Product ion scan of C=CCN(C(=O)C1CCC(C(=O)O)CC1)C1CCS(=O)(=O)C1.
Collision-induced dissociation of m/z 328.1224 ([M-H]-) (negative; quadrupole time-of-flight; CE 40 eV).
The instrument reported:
peak_list <- data.frame(MZ = c(210.1140, 166.1240, 139.1121, 78.9865, 152.0711, 192.1030, 63.9626, 153.0554, 164.1077),
  intensity = c(100, 93, 19, 14, 6, 4, 3, 2, 2),
  ion = c("C11H16NO3-", "C10H16NO-", NA, "CH3O2S-", "C8H10NO2-", "C11H14NO2-", "O2S-", "C8H9O3-", "C10H14NO-"))
